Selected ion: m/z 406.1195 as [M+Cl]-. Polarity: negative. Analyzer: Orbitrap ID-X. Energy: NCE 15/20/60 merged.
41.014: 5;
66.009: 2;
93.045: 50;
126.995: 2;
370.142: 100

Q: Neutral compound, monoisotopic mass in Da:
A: 371.1513
Q: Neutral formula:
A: C19H22ClN5O
Q: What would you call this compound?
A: 1-[6-(4-chlorophenoxy)hexyl]-2-cyano-3-pyridin-4-ylguanidine
Q: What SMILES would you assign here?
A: O(CCCCCCN=C(NC#N)Nc1ccncc1)c1ccc(Cl)cc1
